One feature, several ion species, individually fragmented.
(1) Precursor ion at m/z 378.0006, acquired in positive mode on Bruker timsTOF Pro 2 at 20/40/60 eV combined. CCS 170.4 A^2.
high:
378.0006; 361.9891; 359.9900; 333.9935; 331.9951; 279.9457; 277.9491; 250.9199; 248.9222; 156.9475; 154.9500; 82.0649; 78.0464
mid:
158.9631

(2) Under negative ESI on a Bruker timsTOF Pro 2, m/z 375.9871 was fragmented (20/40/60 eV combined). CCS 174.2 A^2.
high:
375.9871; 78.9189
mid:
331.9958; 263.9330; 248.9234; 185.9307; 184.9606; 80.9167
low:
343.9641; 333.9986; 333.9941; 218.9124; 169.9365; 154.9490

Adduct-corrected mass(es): 376.9933 from 378.0006 as [M+H]+; 376.9944 from 375.9871 as [M-H]-.
{"formula": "C13H16BrNO5S", "fragments": "from the [M-H]- precursor, 331.9958 C12H15BrNO3S-; 263.9330 C7H7BrNO3S-; 248.9234 C7H6BrO3S-; 184.9606 C7H6BrO-; 78.9189 Br-", "smiles": "COc1ccc(Br)cc1S(=O)(=O)N1CCC(C(=O)O)CC1"}
